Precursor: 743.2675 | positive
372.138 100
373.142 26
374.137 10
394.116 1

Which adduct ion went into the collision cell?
[2M+H]+
Formula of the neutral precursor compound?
C19H21N3O3S
Instrument:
Bruker timsTOF Pro 2
Collision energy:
40 eV
Collision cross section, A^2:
260.7
